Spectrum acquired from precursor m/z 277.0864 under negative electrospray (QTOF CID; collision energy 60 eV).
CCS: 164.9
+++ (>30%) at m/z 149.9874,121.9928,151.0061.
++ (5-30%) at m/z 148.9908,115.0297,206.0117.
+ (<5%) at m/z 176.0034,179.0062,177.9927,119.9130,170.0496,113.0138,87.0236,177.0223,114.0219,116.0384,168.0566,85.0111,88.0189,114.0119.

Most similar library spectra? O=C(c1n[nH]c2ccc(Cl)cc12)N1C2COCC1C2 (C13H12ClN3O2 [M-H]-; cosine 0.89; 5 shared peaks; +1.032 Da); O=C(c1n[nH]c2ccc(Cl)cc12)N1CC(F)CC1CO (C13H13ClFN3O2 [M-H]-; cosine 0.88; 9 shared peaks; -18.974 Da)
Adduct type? [M-H]-
Candidate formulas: C13H15ClN4O (+0.9 ppm), C13H14F4O2 (+2.5 ppm), C6H17F2N4O4P (-6.7 ppm), C7H17ClF2N4O3 (-7.4 ppm); 33 CHNOPSFCl formulas within 10 ppm
Which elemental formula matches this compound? C13H15ClN4O
SMILES: CN1CCN(C(=O)c2n[nH]c3ccc(Cl)cc23)CC1
